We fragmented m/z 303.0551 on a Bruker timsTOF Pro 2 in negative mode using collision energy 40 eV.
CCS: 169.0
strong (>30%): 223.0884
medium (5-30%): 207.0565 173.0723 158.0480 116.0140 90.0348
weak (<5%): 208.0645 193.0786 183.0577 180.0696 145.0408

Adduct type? [M-H]-
Neutral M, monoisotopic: 304.0615
What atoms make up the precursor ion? C15H12ClN2O3-
Annotate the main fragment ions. 223.0884 C14H11N2O-; 208.0645 C13H8N2O-; 207.0565 C13H7N2O-; 116.0140 C7H2NO-; 90.0348 C6H4N-
Peak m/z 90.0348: C6H4N-
Neutral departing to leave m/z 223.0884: CHClO2
Empirical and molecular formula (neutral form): C15H13ClN2O3
What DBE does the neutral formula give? 10
Substructures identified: carboxylic acid; amide; aniline nitrogen; benzene ring; aryl chloride
Enter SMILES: CNc1ccccc1C(=O)Nc1ccc(Cl)c(C(=O)O)c1
